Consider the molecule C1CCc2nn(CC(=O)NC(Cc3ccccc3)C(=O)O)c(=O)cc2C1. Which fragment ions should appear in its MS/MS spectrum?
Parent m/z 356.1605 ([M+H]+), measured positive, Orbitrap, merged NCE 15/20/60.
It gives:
191.0814 / 999 (C10H11N2O2+);
163.0867 / 755 (C9H11N2O+);
135.0918 / 91 (C8H11N2+);
181.0975 / 35;
135.0680 / 29 (C8H9NO+);
356.1608 / 22 (C19H22N3O4+)
